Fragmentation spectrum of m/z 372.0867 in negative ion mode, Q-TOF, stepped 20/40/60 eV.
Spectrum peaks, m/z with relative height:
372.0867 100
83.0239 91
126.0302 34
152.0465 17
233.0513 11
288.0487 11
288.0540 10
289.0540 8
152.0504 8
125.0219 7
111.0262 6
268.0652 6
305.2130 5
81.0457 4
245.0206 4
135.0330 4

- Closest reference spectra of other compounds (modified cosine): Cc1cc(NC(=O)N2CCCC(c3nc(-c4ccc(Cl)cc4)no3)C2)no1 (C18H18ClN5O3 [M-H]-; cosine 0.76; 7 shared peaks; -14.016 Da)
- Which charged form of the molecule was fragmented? [M-H]-
- Candidate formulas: C17H16ClN5O3 (-0.5 ppm), C10H21ClF4N3O3P (-1.5 ppm), C9H19F4N3O6S (+2.4 ppm), C10H22Cl2N7O2P (-2.6 ppm), C8H19ClF3N5O6 (-9.7 ppm); 120 CHNOPSFCl formulas within 10 ppm
- Which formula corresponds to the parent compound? C17H16ClN5O3
- Which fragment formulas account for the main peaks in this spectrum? 288.0540 C14H11ClN3O2-; 152.0465 C6H6N3O2-; 126.0302 C4H4N3O2-; 83.0239 C3H3N2O-; 81.0457 C4H5N2-
- What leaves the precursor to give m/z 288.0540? C3H4N2O
- double_bond_equivalents: 12
- SMILES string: O=C(Nc1ccon1)N1CCCC(c2nc(-c3ccc(Cl)cc3)no2)C1
